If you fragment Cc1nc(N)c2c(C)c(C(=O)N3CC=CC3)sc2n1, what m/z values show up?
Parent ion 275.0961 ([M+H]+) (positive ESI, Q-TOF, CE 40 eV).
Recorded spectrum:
data = [(137.017,100),(178.044,60),(206.039,56),(165.012,18),(163.033,10),(180.060,9),(110.007,7),(139.033,4),(161.017,4),(258.070,3),(275.098,2),(167.028,2),(189.012,2),(208.054,2)]
CCS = 165.1
